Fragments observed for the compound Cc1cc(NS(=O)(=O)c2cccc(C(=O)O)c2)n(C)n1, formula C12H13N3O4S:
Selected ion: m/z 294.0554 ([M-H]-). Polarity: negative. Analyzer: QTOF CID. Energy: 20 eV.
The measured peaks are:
**MINOR (≤ 5 %)** 120.0218
**INTERMEDIATE (5–30 %)** 250.0653 186.1038
**DOMINANT (> 30 %)** 294.0553 174.0344 139.9939 110.0725
